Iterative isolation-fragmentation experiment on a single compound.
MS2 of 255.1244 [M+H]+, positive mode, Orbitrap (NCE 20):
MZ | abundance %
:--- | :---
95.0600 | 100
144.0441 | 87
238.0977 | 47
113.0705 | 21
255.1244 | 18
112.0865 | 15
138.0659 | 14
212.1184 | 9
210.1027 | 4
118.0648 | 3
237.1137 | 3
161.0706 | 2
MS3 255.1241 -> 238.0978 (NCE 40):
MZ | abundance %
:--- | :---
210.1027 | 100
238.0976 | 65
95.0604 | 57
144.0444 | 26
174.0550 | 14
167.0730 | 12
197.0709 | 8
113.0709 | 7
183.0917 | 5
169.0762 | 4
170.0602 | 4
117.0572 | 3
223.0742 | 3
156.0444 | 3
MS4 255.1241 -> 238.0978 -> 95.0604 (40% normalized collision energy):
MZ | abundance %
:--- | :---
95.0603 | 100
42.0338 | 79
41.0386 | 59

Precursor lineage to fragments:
C14H15N4O+ -(H3N)-> C14H12N3O+ -(C9H5NO)-> C5H7N2+
formula	C14H14N4O
smiles	Cc1cc(CNC(=O)c2cc3ccccc3[nH]2)n[nH]1
